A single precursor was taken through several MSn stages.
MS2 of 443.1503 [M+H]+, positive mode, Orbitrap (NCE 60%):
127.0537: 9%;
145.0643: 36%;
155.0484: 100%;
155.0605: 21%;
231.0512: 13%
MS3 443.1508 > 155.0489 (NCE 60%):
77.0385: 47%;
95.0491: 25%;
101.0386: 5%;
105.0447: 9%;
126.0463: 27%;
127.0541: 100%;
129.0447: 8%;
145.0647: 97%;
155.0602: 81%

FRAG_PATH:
C28H19N4O2+ -(C17H12N4O)-> C11H7O+
Q: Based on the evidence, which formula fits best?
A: C28H18N4O2
Q: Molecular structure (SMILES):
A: O=C(c1ccc2ccccc2c1)c1nn(-c2ccccc2)c2nc(=O)cc(-c3ccccc3)n12
